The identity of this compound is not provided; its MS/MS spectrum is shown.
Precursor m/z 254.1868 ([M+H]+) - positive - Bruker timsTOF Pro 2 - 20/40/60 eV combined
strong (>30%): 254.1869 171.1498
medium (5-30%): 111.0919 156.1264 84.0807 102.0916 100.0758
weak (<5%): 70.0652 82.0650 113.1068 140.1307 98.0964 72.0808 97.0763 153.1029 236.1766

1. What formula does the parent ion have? C13H24N3O2+
2. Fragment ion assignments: 171.1498 C9H19N2O+; 156.1264 C8H16N2O+; 111.0919 C6H11N2+
3. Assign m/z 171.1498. C9H19N2O+
4. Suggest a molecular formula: C13H23N3O2
5. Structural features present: alcohol, tertiary amine, piperazine
6. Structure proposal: C(C)(O)CN1CCN(Cc2cc(C)on2)CC1C
7. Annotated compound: 1-{2-methyl-4-[(5-methyl-1,2-oxazol-3-yl)methyl]piperazin-1-yl}propan-2-ol
